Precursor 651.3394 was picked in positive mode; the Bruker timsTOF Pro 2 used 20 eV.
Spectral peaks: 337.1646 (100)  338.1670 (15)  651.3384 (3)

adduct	[2M+Na]+
formula	C17H22N4O2
precursor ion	C34H44N8NaO4+
fragments	337.1646 C17H22N4NaO2+
